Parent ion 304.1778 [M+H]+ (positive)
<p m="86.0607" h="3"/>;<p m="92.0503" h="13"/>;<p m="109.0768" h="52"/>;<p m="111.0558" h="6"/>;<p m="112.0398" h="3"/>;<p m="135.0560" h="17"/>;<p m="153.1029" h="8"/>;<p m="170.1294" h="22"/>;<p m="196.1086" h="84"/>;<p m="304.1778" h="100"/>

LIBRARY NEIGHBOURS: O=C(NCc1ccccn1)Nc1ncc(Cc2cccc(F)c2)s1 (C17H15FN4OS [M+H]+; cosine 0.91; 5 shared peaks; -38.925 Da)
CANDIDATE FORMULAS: C14H26ClN3O2 (-2.7 ppm), C15H21N5O2 (+3.3 ppm), C15H29NOS2 (+4.8 ppm), C10H19F2N9 (-8.7 ppm), C20H21N3 (-10.0 ppm); 16 CHNOPSFCl formulas within 10 ppm
FORMULA: C15H21N5O2
FRAGMENTS: 196.1086 C9H14N3O2+, 170.1294 C8H16N3O+, 153.1029 C8H13N2O+, 135.0560 C7H7N2O+, 111.0558 C5H7N2O+, 109.0768 C6H9N2+, 92.0503 C6H6N+, 86.0607 C4H8NO+
SMILES: CC(C)c1noc(CCCNC(=O)NCc2cccnc2)n1
INSTRUMENT: Bruker timsTOF Pro 2
COLLISION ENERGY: 20 eV
CCS: 167.4
